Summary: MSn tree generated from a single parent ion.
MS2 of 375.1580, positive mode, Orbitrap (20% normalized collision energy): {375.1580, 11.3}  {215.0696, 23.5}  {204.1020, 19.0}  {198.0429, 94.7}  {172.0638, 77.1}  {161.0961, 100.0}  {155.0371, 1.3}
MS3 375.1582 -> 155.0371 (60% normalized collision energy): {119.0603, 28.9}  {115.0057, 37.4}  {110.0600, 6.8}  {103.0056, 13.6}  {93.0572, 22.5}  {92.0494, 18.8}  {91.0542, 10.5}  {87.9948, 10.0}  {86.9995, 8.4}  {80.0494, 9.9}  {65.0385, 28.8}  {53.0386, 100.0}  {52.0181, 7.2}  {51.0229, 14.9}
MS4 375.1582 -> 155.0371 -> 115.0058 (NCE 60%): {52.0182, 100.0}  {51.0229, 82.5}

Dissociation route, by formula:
C19H24ClN4O2+ -(C12H16N2O2)-> C7H8ClN2+ -(C3H4)-> C4H4ClN2+
ADDUCT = [M+H]+
FORMULA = C19H23ClN4O2
SMILES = COc1ccccc1C1(CNC(=O)N2CCC(n3cc(Cl)cn3)C2)CC1
